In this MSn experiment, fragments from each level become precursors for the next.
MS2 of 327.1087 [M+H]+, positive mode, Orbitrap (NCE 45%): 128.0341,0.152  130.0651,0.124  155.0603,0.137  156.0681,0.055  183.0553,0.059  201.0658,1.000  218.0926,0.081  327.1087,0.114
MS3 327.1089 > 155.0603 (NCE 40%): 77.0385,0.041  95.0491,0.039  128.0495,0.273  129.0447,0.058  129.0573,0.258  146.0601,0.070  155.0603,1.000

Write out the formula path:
C16H15N4O4+ -(C6H8N2O4)-> C10H7N2+
1. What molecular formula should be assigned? C16H14N4O4
2. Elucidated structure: Cc1ocnc1C(=O)NCc1cccc(-n2ccc(C(=O)O)n2)c1
